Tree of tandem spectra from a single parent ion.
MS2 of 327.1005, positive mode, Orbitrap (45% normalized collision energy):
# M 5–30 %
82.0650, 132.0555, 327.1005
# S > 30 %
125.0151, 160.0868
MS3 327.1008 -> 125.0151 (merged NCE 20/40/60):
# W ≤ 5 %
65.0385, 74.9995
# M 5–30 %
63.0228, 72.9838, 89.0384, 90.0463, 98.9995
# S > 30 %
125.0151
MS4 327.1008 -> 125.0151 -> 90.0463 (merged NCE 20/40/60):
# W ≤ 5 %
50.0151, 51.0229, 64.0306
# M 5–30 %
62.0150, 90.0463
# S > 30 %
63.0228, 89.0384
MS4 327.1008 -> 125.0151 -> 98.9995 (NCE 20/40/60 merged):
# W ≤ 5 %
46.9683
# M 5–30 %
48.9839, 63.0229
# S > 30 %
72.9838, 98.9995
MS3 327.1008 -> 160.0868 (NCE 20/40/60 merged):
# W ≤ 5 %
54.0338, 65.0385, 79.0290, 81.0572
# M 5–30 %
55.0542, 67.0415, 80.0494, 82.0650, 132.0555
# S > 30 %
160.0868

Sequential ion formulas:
C17H16ClN4O+ -(C10H10N4O)-> C7H6Cl+ -(Cl)-> C7H6+
C17H16ClN4O+ -(C10H10N4O)-> C7H6Cl+ -(C2H2)-> C5H4Cl+
C17H16ClN4O+ -(C8H6ClNO)-> C9H10N3+
1. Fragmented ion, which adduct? [M+H]+
2. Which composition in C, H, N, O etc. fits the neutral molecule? C17H15ClN4O
3. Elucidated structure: O=C(NCc1ccc(Cl)cc1)c1ccc2nc(C3CC3)cn2n1
4. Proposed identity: N-[(4-chlorophenyl)methyl]-2-cyclopropylimidazo[1,2-b]pyridazine-6-carboxamide
